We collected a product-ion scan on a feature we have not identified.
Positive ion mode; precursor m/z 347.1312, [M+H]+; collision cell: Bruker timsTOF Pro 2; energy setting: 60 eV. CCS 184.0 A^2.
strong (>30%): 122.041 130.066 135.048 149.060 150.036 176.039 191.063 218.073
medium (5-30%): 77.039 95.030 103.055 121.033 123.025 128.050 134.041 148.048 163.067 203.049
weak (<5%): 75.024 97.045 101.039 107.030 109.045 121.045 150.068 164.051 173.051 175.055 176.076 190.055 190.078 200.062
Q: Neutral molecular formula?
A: C20H15FN4O
Q: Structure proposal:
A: c1ccc2ccnc(C(=O)Nc3c(-c4ccc(F)cc4)ncn3C)c2c1
